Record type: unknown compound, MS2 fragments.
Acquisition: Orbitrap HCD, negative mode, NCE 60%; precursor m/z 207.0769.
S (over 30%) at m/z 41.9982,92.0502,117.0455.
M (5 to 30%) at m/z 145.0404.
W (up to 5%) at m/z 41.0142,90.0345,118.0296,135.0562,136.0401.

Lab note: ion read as [M-H]-, so M = 207.0769 + 1.0073 = 208.0842 Da.
3 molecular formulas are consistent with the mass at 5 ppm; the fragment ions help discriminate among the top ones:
C5H13ClN6O +1.2 ppm, 34%
C8H14F2N2S -1.9 ppm, 30%
C10H12N2O3 -3.0 ppm, 100%
C10H12N2O3 explains m/z 117.0455 as C7H5N2-, a fragment for which C5H13ClN6O has no subformula.
Top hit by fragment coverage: C10H12N2O3 [-3.0 ppm, RDBE 6]
Major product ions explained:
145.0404 C8H5N2O-, loss of C2H6O2
117.0455 C7H5N2-, loss of C3H6O3
92.0502 C6H6N-, loss of C4H5NO3
41.9982 CNO-, loss of C9H11NO2; cyanate
Substructure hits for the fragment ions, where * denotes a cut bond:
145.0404 *C(*)NC(=O)c1ccccc1N
92.0502 *c1ccccc1N
Result: Anthraniloylalanin | C10H12N2O3 | CC(NC(=O)c1ccccc1N)C(=O)O
